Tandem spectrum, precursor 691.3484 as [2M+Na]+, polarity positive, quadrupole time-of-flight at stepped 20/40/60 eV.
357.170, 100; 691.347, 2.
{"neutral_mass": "334.1794", "formula": "C20H22N4O", "precursor_ion": "C40H44N8NaO2+", "fragments": "357.170 C20H22N4NaO+"}
